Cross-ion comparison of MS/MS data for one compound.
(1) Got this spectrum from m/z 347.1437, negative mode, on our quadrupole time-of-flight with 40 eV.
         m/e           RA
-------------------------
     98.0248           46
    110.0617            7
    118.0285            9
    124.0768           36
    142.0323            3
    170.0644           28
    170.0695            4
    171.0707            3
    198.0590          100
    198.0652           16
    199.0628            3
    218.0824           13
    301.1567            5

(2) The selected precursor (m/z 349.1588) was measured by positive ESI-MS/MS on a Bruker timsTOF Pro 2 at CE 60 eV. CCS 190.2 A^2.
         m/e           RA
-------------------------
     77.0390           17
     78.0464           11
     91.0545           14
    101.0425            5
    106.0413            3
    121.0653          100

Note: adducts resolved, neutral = 348.1510 from 347.1437 as [M-H]-, 348.1515 from 349.1588 as [M+H]+.
What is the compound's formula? C18H24N2O3S. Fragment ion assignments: from the [M+H]+ precursor, 121.0653 C8H9O+; 101.0425 C5H9S+; 91.0545 C7H7+; 78.0464 C6H6+; 77.0390 C6H5+. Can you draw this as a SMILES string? COc1ccc(CN2CC(C(=O)NC3CCSCC3)CC2=O)cc1.
